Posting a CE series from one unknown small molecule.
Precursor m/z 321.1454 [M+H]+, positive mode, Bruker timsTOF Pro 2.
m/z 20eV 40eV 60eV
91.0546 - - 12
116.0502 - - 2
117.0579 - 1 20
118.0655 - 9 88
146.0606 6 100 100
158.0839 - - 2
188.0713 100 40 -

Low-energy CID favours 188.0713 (C11H10NO2+), whereas high-energy CID favours 146.0606 (C9H8NO+).
{"fragments": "188.0713 C11H10NO2+; 146.0606 C9H8NO+; 118.0655 C8H8N+; 117.0579 C8H7N+; 91.0546 C7H7+", "formula": "C16H20N2O5", "smiles": "COCCN(CC(=O)O)C(=O)c1ccc2c(c1)CCN2C(C)=O"}
